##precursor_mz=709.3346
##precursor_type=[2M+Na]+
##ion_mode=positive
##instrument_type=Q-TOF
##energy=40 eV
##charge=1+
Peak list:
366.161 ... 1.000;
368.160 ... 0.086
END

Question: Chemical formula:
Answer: C19H25N3OS
Question: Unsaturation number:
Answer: 9
